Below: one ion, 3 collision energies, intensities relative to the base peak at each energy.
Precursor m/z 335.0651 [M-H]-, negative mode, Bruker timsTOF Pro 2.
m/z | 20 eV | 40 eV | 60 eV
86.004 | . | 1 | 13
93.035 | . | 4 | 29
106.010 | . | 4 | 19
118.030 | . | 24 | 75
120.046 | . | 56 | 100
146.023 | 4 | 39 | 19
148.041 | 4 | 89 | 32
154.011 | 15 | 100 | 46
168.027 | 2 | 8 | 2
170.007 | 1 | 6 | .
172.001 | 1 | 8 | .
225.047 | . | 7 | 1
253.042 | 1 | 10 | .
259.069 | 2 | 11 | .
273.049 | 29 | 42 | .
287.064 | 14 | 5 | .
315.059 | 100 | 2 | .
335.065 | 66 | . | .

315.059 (C16H9F2N2O3-) is most intense at low collision energy but is overtaken by 120.046 (C7H6NO-) at high collision energy.
Assign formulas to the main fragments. 315.059 C16H9F2N2O3-; 287.064 C15H9F2N2O2-; 259.069 C14H9F2N2O-; 253.042 C14H6FN2O2-; 154.011 C7H2F2NO-; 148.041 C8H6NO2-; 146.023 C6H3F3N-; 120.046 C7H6NO-
What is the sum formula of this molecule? C16H11F3N2O3
Structural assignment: O=C(CN1C(=O)COc2ccccc21)Nc1ccc(F)c(F)c1F
Identify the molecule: 2-(3-oxo-3,4-dihydro-2H-1,4-benzoxazin-4-yl)-N-(2,3,4-trifluorophenyl)acetamide
